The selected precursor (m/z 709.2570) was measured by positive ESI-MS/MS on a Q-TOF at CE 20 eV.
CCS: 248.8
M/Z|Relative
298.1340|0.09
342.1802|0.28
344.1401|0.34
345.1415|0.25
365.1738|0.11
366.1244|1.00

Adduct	[2M+Na]+
Formula	C18H18FN3O3
